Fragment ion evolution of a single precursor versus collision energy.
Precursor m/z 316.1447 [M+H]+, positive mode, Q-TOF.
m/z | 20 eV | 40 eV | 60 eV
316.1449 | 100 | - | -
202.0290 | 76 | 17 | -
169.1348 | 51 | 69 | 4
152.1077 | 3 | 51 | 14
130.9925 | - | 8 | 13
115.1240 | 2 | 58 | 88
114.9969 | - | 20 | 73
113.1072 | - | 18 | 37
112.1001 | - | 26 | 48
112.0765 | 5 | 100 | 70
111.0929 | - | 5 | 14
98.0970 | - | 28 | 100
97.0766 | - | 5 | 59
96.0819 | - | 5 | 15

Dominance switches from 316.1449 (C12H22N5O3S+) to 98.0970 (C6H12N+) across the collision energy range.
Fragmentation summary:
202.0290 C6H8N3O3S+; 169.1348 C9H17N2O+; 152.1077 C9H14NO+; 130.9925 C3H3N2O2S+; 115.1240 C6H15N2+; 114.9969 C3H3N2OS+; 113.1072 C6H13N2+; 112.1001 C6H12N2+
Assigned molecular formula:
C12H21N5O3S
Structure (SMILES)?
C(CC(=O)N1CC(C)NC(C)C1)n1cc(S(N)(=O)=O)cn1
